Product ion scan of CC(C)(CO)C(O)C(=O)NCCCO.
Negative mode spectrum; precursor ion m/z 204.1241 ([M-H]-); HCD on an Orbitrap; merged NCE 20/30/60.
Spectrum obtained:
| m/z | rel. int. |
|---|---|
| 41.9981 | 7 |
| 43.0185 | 6 |
| 44.0137 | 13 |
| 44.9977 | 4 |
| 55.0184 | 14 |
| 71.0498 | 50 |
| 72.0450 | 18 |
| 74.0607 | 30 |
| 99.0447 | 14 |
| 102.0556 | 50 |
| 126.0918 | 6 |
| 129.0552 | 5 |
| 204.1235 | 100 |
